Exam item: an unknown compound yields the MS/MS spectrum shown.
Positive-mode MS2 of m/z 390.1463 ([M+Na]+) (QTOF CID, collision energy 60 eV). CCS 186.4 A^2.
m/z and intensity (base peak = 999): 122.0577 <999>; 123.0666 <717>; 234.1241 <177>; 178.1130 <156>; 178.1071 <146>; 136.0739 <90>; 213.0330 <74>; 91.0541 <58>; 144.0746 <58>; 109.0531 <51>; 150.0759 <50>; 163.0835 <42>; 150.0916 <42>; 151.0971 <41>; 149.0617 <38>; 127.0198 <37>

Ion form [M+Na]+; neutral M computed as 390.1463 - 22.9892 = 367.1571.
Searched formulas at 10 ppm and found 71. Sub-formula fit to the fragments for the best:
C10H25N9O2S2 -0.5 ppm, 100%
C15H19F2N7O2 +0.7 ppm, 100%
C17H25N3O4S +1.4 ppm, 100%
C11H26N7O3PS +4.2 ppm, 100%
C15H22FN7OS -5.4 ppm, 100%
Both C17H25N3O4S and C10H25N9O2S2 account for the product ions equally. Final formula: C17H25N3O4S (+1.4 ppm, RDBE 7).
Can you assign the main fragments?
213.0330 C8H9N2O3S+, loss of C9H16NNaO
163.0835 C7H12N2NaO+, loss of C10H13NO3S
136.0739 C6H11NNaO+, loss of C11H14N2O3S
122.0577 C5H9NNaO+, loss of C12H16N2O3S
109.0531 C6H7NO+, loss of C11H18N2NaO3S
Substructures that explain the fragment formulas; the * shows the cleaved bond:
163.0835 *CNC(=O)C1CCCN(*)C1
Annotation: c1ccc(S(=O)(=O)N(C)CC(=O)N2CCCC(C(=O)NCC)C2)cc1, C17H25N3O4S
